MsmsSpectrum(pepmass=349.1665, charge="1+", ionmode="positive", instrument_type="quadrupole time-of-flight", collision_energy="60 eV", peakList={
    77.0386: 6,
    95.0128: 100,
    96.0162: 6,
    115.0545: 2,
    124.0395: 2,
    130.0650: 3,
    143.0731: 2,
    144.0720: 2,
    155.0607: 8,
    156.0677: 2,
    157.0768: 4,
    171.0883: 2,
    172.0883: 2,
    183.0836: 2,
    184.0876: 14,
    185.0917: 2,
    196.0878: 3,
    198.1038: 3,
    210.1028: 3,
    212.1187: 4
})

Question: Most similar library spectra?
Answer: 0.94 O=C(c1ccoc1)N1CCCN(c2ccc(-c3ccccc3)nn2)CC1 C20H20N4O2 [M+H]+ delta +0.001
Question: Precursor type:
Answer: [M+H]+
Question: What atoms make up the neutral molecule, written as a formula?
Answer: C20H20N4O2
Question: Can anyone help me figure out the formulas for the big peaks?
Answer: 184.0876 C11H10N3+, 157.0768 C10H9N2+, 155.0607 C10H7N2+, 95.0128 C5H3O2+, 77.0386 C6H5+
Question: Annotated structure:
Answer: O=C(c1ccco1)N1CCCN(c2ccc(-c3ccccc3)nn2)CC1
Question: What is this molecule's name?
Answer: 1-(furan-2-carbonyl)-4-(6-phenylpyridazin-3-yl)-1,4-diazepane
